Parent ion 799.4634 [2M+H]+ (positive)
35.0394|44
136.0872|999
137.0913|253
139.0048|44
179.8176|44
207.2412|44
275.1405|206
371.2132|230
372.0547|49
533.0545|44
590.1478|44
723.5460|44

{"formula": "C21H29N5O3", "smiles": "COc1cc(NC2CCN(C(=O)C3NCCc4c3cnn4C)CC2)cc(OC)c1", "instrument": "Bruker timsTOF Pro 2", "collision_energy": "60 eV", "ccs": "282.7"}
